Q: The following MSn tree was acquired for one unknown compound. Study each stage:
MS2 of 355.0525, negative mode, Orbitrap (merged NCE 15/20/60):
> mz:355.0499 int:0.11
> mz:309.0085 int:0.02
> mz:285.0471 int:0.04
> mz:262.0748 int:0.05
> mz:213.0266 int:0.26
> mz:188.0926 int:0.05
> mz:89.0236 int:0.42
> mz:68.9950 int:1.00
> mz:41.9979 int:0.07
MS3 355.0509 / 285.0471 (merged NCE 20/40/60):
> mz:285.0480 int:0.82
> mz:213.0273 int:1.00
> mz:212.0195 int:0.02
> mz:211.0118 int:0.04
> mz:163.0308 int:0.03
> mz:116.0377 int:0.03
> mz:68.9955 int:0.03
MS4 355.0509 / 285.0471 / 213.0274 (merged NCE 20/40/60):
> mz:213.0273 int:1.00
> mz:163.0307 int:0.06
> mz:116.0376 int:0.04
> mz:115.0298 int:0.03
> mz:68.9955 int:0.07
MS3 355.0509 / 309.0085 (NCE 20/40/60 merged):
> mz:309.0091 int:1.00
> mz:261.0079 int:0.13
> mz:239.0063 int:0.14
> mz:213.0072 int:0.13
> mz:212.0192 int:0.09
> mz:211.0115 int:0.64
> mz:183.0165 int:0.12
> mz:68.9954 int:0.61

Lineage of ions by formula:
C13H9F6N2O3-, minus C3H2O2 gives C10H7F6N2O-, minus CH3F3 gives C9H4F3N2O-
C13H9F6N2O3-, minus C2H6O gives C11H3F6N2O2-
Name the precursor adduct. [M-H]-. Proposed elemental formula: C13H10F6N2O3. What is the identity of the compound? ethyl 4-oxo-2,2-bis(trifluoromethyl)-1H-quinazoline-3-carboxylate. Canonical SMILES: CCOC(=O)N1C(=O)c2ccccc2NC1(C(F)(F)F)C(F)(F)F.
